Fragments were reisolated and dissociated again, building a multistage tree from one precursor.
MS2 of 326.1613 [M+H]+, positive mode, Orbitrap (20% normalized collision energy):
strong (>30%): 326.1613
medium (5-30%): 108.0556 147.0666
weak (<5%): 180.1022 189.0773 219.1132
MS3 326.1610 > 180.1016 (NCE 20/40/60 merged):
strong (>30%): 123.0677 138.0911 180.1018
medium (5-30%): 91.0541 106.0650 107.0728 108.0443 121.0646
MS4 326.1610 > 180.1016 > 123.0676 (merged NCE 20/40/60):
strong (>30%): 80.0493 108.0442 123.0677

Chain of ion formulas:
C17H20N5O2+ -(C7H6N4)-> C10H14NO2+ -(C3H5O)-> C7H9NO+
formula	C17H19N5O2
name	3-({IMIDAZO[1,2-A]PYRAZIN-3-YL}AMINO)-N-(4-METHOXY-2-METHYLPHENYL)PROPANAMIDE
smiles	COc1ccc(NC(=O)CCNc2cnc3cnccn23)c(C)c1
